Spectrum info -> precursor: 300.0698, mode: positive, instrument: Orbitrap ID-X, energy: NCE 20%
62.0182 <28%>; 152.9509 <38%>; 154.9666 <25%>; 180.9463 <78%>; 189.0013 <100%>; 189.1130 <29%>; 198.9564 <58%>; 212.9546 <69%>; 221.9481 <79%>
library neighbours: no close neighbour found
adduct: [M+H-H2O]+
candidate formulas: C16H13ClFN3O (-0.1 ppm), C13H16FNO5S (-0.7 ppm), C8H19N3O6S2 (+4.9 ppm); 25 CHNOPSFCl formulas within 5 ppm
formula: C13H16FNO5S
rdbe: 6
smiles: COc1ccc(S(=O)(=O)NC2CCC(C(=O)O)C2)cc1F
